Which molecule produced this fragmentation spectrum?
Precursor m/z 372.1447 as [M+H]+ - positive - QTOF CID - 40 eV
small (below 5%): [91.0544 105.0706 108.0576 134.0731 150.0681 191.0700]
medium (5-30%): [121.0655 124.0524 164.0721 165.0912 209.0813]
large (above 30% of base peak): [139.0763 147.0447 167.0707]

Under [M+H]+, neutral M equals 372.1447 - 1.0073 = 371.1374 Da.
With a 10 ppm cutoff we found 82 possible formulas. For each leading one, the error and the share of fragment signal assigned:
C13H21N7O4S -0.4 ppm, 100%
C20H21NO6 +1.4 ppm, 100%
C17H22FNO7 -1.6 ppm, 100%
Tie-break: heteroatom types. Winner C20H21NO6 (+1.4 ppm, RDBE 11); runner-up C13H21N7O4S needs more element kinds.
MS2 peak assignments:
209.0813 C11H13O4+, loss of C9H9NO2
167.0707 C9H11O3+, loss of C11H11NO3
165.0912 C10H13O2+, loss of C10H9NO4
164.0721 C9H10NO2+, loss of C11H12O4
147.0447 C9H7O2+, loss of C11H15NO4
139.0763 C8H11O2+, loss of C12H11NO4
121.0655 C8H9O+, loss of C12H13NO5
The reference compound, COc1ccc(C(CC(=O)O)NC(=O)c2ccc3c(c2)CCO3)cc1OC, has the formula C20H21NO6.
